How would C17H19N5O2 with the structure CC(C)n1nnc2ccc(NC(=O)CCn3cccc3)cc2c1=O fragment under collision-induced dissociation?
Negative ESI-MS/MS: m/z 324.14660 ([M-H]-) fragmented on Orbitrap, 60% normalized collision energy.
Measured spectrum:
large, 30-100% | 66.03430 [C4H4N-],159.01918
medium, 5-30% | 211.08672
small, 0-5% | 103.02956,131.02425,132.03217,142.02899,161.07120,209.07095
